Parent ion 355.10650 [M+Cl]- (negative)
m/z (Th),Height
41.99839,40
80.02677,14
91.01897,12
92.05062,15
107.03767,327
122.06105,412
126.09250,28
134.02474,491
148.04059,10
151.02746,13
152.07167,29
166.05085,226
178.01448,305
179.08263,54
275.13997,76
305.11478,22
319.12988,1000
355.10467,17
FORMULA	C16H20N2O5
PRECURSOR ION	C16H20ClN2O5-
NEUTRAL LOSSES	ClH (hydrogen chloride) to 319.12988
DIAGNOSTIC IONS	41.99839 = cyanate
GROUPS	carboxylic acid; amide; lactam; methoxy; benzene ring
SMILES	COc1cc(NC(=O)CN2CCCCCC2=O)ccc1C(=O)O
INSTRUMENT	Orbitrap ID-X, MSn scans merged into one pseudo-MS2
COLLISION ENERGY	stepped or merged NCE 15/20/40/60
